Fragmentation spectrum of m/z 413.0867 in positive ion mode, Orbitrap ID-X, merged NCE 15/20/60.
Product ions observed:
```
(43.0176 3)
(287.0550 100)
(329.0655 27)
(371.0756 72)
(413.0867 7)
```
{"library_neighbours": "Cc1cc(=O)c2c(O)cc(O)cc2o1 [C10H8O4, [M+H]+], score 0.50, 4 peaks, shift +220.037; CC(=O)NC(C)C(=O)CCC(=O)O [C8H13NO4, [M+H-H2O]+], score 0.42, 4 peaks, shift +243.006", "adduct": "[M+H]+", "neutral_mass": "412.0794", "candidate_formulas": "C21H16O9 (0.0 ppm), C12H10F2N10O5 (-2.3 ppm), C11H17FN6O8S (-4.5 ppm); 134 CHNOPSFCl formulas within 5 ppm", "formula": "C21H16O9", "fragments": "371.0756 C19H15O8+, 329.0655 C17H13O7+", "class": "Phenylpropanoids and polyketides > Flavonoids", "np_class": "Shikimates and Phenylpropanoids > Flavonoids", "smiles": "CC(=O)Oc1ccc(-c2oc3cc(OC(C)=O)cc(O)c3c(=O)c2OC(C)=O)cc1", "name": "3,7,4'-Tri-O-Acetyl Kaempferol"}
